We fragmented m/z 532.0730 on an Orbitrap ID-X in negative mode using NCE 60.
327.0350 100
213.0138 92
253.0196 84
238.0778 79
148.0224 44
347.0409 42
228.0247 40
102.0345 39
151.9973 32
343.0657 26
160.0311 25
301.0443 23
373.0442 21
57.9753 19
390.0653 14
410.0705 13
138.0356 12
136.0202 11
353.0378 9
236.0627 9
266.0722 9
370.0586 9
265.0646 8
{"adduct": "[M-H]-", "formula": "C23H15F8N3OS", "fragments": "228.0247 C8H4F6N-; 213.0138 C8H3F6-; 148.0224 C8H6NS-", "rdbe": "14"}
